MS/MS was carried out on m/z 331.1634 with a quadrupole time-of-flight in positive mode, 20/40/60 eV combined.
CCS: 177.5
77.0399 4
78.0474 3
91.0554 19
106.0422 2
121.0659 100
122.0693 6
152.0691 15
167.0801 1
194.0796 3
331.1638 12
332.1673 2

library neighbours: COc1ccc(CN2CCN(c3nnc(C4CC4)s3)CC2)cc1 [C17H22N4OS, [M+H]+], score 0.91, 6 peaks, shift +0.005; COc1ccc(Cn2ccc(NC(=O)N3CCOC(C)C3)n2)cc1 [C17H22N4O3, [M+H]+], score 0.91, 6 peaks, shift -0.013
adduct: [M+H]+
formula: C16H21F3N2O2
precursor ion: C16H22F3N2O2+
smiles: C(C)(=O)N1CC(NCc2cccc(OC)c2)CCC1C(F)(F)F
